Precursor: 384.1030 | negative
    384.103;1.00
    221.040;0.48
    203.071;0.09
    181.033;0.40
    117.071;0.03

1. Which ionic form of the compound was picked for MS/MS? [M-H]-
2. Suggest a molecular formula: C19H19N3O4S
3. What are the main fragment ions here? 181.033 C9H9O2S-; 117.071 C9H9-
4. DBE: 12
5. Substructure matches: sulfonamide; benzene ring
6. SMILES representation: CCOc1ccc(-c2nnc(NS(=O)(=O)c3ccc4c(c3)CCC4)o2)cc1
7. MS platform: Bruker timsTOF Pro 2
8. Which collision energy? 20/40/60 eV combined
9. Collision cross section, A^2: 201.1
